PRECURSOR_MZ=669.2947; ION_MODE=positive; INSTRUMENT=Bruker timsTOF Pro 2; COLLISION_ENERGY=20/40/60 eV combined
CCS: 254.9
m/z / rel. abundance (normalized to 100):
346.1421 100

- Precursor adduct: [2M+Na]+
- Uncharged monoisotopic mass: 323.1521
- Proposed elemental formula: C20H21NO3
